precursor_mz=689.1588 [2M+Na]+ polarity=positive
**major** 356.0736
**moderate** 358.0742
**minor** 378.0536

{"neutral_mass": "333.0846", "formula": "C14H17F2NO4S", "instrument": "Bruker timsTOF Pro 2", "collision_energy": "20 eV", "ccs": "247.6"}
